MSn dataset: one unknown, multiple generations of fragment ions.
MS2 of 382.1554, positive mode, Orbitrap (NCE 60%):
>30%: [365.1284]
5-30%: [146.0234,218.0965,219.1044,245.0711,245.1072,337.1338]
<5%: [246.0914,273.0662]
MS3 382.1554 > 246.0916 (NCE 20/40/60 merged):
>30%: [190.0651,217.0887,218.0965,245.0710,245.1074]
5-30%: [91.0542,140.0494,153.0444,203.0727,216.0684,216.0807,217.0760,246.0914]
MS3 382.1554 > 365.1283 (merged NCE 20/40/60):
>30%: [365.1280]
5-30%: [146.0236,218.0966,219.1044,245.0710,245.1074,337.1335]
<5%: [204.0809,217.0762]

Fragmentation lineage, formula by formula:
C24H20N3O2+ -(C7H8N2O)-> C17H12NO+
C24H20N3O2+ -(H3N)-> C24H17N2O2+
adduct	[M+H]+
formula	C24H19N3O2
smiles	c1cccc(NC(=O)c2cc(-c3ccc(C)cc3)nc3ccccc23)c1C(N)=O
